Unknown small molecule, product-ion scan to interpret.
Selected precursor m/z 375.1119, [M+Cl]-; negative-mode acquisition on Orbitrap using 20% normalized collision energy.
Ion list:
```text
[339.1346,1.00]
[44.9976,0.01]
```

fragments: 339.1346 C19H19N2O4-
formula: C19H20N2O4
rdbe: 11
smiles: CC(=O)c1ccc(NC(=O)c2ccnc(OC3CCOCC3)c2)cc1
